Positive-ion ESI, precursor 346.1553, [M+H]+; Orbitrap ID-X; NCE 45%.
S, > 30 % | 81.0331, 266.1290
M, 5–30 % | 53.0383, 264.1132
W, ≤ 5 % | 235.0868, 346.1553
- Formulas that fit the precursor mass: C14H24F4NO2P (-0.2 ppm), C12H21FN7O2P (+0.5 ppm), C21H19N3O2 (+0.9 ppm), C13H23N5O4S (+2.7 ppm), C11H25F2N5OS2 (+3.4 ppm); 30 CHNOPSFCl formulas within 5 ppm
- Provide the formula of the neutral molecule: C21H19N3O2
- Identify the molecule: N-[(FURAN-2-YL)METHYL]-2-(4-METHOXYPHENYL)-N-METHYLQUINAZOLIN-4-AMINE
- Putative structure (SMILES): COc1ccc(-c2nc(N(C)Cc3ccco3)c3ccccc3n2)cc1
